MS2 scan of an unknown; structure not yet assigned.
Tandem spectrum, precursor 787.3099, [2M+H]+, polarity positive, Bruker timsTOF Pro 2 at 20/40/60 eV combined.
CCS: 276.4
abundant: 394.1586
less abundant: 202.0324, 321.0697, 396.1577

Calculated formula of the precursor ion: C44H47N6O4S2+
Annotate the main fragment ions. 394.1586 C22H24N3O2S+, 202.0324 C11H8NOS+
Determine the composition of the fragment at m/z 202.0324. C11H8NOS+
Q: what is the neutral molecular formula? C22H23N3O2S
Ring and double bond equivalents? 13
Which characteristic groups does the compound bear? amide, benzene ring, pyridine, thiophene
Translate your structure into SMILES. CCN(CC)C(=O)c1ccc(NC(=O)c2ccc(-c3cccs3)nc2C)cc1
